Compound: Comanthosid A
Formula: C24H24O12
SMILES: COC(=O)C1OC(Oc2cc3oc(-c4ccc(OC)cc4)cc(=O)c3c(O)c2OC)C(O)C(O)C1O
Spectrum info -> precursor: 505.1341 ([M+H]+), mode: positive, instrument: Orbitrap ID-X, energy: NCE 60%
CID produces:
315.086 / 24 C17H15O6+, 300.063 / 100 C16H12O6+, 186.016 / 2, 168.005 / 2
